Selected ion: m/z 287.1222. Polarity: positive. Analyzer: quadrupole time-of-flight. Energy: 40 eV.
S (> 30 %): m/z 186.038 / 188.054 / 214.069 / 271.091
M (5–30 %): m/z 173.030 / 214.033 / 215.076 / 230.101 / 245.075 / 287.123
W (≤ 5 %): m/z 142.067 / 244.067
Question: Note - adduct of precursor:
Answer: [M+H]+
Question: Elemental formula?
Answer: C16H18N2OS
Question: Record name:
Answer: N-methyl-2-{2-[4-(propan-2-yl)phenyl]ethenyl}-1,3-thiazole-5-carboxamide
Question: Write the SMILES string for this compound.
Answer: CNC(=O)c1cnc(C=Cc2ccc(C(C)C)cc2)s1
